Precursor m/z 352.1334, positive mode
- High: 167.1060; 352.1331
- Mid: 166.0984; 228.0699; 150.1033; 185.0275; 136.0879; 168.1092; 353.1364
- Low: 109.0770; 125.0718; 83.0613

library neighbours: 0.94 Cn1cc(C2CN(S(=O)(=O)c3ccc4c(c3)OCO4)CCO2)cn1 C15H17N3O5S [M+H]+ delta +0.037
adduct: [M+H]+
neutral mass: 351.1253
candidate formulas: C16H21N3O4S (+2.4 ppm), C16H21F4NOS (-5.3 ppm), C9H15F6N7O (+5.4 ppm), C13H23Cl2N5O2 (+9.2 ppm); 76 CHNOPSFCl formulas within 10 ppm
formula: C16H21N3O4S
rdbe: 8
smiles: COc1ccc(C)cc1S(=O)(=O)N1CCOC(c2cnn(C)c2)C1
instrument: Bruker timsTOF Pro 2
collision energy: 20 eV
ccs: 183.2
